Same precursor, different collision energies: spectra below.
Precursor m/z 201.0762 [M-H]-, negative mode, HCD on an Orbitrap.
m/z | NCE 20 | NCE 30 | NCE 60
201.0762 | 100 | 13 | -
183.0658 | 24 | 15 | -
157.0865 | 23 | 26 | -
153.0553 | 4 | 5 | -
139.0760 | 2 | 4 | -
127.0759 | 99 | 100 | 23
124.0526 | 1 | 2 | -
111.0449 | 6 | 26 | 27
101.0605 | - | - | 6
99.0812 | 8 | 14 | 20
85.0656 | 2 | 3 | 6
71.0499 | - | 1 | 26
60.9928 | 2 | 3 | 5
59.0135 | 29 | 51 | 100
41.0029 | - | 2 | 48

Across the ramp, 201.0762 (C9H13O5-) is the base peak at the low end and 59.0135 (C2H3O2-) at the high end.
Can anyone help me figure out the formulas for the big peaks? 183.0658 C9H11O4-; 157.0865 C8H13O3-; 127.0759 C7H11O2-; 111.0449 C6H7O2-; 99.0812 C6H11O-; 71.0499 C4H7O-; 59.0135 C2H3O2-; 41.0029 C2HO-. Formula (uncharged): C9H14O5. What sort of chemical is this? Lactones / Gamma butyrolactones. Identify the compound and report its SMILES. CCC(C)(O)C1(C(=O)O)COC(=O)C1.
